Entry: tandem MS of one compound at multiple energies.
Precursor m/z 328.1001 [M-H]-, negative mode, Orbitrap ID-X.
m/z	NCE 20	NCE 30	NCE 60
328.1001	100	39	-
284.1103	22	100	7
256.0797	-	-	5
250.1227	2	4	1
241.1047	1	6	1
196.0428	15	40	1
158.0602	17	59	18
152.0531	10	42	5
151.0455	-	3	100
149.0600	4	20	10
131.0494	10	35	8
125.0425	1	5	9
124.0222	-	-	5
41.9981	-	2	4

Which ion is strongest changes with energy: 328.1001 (C18H18NO3S-) at the low end, 151.0455 (C8H9NS-) at the high end.
Formula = C18H19NO3S
Smiles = O=C(CCc1ccccc1)Nc1sc2c(c1C(=O)O)CCCC2
